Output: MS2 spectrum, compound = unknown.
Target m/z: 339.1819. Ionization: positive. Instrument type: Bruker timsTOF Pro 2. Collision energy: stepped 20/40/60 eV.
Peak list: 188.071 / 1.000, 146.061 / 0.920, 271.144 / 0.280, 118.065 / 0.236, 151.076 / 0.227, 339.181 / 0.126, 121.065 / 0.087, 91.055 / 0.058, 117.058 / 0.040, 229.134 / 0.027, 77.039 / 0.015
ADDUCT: [M+H]+
NEUTRAL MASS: 338.1743
PRECURSOR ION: C19H23N4O2+
FRAGMENTS: 271.144 C16H19N2O2+; 188.071 C11H10NO2+; 146.061 C9H8NO+; 118.065 C8H8N+; 117.058 C8H7N+; 91.055 C7H7+
DIAGNOSTIC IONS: 91.055 = benzyl/tropylium
FORMULA: C19H22N4O2
RDBE: 11
SMILES: CC(=O)N1CCc2cc(C(=O)N3CCCC3Cn3cccn3)ccc21
NAME: 1-(5-{2-[(1H-pyrazol-1-yl)methyl]pyrrolidine-1-carbonyl}-2,3-dihydro-1H-indol-1-yl)ethan-1-one
